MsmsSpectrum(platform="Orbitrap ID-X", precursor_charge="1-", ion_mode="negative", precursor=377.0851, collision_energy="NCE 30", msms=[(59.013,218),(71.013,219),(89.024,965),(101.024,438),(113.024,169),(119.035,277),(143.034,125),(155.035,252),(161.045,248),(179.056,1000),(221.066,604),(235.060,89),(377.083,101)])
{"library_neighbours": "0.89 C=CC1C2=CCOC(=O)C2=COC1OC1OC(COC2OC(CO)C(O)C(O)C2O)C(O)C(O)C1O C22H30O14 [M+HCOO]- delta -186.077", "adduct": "[M+Cl]-", "formula": "C12H22O11", "diagnostic_ions": "113.024 = hexuronic-acid or hexose ring fragment; 59.013 = acetate or sugar cross-ring ion", "class": "Fatty Acyls / Fatty acyl glycosides", "smiles": "O=CC(O)C(O)C(O)C(O)COC1OC(CO)C(O)C(O)C1O", "name": "Melibiose, pure"}
